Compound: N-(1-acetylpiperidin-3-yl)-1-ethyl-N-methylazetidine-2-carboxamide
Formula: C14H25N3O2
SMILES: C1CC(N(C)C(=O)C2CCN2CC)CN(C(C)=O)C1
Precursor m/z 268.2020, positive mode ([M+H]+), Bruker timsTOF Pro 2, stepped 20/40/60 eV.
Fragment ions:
84.0810 100 C5H10N+
126.0920 11 C7H12NO+
157.1349 4 C8H17N2O+
211.1448 30 C11H19N2O2+
268.2026 85 C14H26N3O2+
